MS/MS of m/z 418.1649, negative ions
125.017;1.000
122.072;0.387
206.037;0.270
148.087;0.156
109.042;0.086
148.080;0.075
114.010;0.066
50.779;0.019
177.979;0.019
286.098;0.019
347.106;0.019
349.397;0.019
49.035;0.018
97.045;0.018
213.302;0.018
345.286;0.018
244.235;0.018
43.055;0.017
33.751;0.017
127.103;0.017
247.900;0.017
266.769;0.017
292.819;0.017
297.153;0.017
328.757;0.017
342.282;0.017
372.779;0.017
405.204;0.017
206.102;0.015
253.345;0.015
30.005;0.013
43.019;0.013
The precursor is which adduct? [M+HCOO]-
Give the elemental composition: C19H24ClN5O
What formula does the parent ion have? C20H25ClN5O3-
Identify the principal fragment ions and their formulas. 206.037 C11H9ClNO-; 148.087 C8H10N3-; 125.017 C7H6Cl-; 122.072 C6H8N3-
Molecular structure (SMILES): CC(NC(=O)NC1CCCc2ccc(Cl)cc21)c1nnc2n1CCCC2
Instrument: Bruker timsTOF Pro 2
Collision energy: 60 eV
CCS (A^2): 199.4
